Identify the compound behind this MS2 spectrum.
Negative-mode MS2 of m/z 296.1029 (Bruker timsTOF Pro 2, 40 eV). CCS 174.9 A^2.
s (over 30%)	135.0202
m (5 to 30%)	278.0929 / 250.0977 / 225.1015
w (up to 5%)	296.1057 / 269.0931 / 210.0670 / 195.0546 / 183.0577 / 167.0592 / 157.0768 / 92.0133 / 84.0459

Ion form [M-H]-; neutral M computed as 296.1029 + 1.0073 = 297.1102.
A 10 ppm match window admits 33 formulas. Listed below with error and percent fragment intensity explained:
C10H16N7O2P -0.4 ppm, 100%
C9H12FN9O2 +1.3 ppm, 100%
C16H15N3O3 -3.9 ppm, 100%
Rather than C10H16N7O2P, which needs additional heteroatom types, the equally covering C16H15N3O3 is selected (-3.9 ppm, RDBE 11).
Peak-by-peak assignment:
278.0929 C16H12N3O2-, loss of water (H2O)
250.0977 C15H12N3O-, loss of CH2O2
135.0202 C6H3N2O2-, loss of C10H11NO
Which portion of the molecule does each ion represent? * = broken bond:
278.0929 *c1cccnc1NC(=O)c1cccc(N2CCCC2=O)c1
135.0202 *C(=O)Nc1ncccc1O
Annotation: O=C(Nc1ncccc1O)c1cccc(N2CCCC2=O)c1, C16H15N3O3
